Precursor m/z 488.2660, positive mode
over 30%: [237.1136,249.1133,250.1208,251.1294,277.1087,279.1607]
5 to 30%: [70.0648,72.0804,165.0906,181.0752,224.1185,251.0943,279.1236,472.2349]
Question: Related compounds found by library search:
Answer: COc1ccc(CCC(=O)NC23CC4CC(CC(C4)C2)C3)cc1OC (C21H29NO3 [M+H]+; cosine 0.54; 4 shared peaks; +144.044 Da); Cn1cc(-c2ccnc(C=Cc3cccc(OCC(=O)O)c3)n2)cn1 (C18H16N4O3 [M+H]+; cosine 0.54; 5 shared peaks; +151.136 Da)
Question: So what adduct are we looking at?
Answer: [M+H]+
Question: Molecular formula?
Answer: C28H33N5O3
Question: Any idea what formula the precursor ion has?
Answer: C28H34N5O3+
Question: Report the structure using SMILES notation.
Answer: CCN(CC)c1ncnc2c(-c3ccccc3)cn(CC(=O)NCCc3ccc(OC)c(OC)c3)c12
Question: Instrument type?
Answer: Orbitrap ID-X
Question: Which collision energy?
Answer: NCE 60%
